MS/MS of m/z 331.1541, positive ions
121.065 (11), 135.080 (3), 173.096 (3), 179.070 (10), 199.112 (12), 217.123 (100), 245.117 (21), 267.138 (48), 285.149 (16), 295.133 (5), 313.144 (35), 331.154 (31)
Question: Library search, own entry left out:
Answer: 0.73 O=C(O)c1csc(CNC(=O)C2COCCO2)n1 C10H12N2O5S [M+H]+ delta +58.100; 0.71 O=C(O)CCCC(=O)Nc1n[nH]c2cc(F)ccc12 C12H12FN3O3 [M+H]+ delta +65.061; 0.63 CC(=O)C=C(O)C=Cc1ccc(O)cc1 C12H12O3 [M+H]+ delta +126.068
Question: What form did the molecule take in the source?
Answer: [M+H]+
Question: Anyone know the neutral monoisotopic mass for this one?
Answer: 330.1467
Question: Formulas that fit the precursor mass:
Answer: C19H22O5 (+0.3 ppm), C12H28ClN2O4P (-2.1 ppm), C14H23ClN4O3 (+2.9 ppm), C16H23FO6 (-3.2 ppm), C14H22F4O4 (+4.2 ppm); 25 CHNOPSFCl formulas within 5 ppm
Question: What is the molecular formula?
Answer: C19H22O5
Question: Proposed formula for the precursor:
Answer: C19H23O5+
Question: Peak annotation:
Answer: 313.144 C19H21O4+, 285.149 C18H21O3+, 267.138 C18H19O2+, 245.117 C15H17O3+, 217.123 C14H17O2+
Question: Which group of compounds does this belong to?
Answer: Lipids and lipid-like molecules > Prenol lipids > Terpene lactones
Question: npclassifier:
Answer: Terpenoids > Diterpenoids
Question: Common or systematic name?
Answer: 5'-(furan-3-yl)-4a-hydroxy-4,7-dimethylspiro[5,6,7,8a-tetrahydro-1H-naphthalene-8,3'-oxolane]-2,2'-dione
Question: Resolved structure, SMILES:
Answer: CC1=CC(=O)CC2C1(O)CCC(C)C21CC(c2ccoc2)OC1=O
Question: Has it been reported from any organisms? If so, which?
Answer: Croton schiedeanus
Question: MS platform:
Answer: Orbitrap ID-X
Question: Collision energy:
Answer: 15% (normalized)
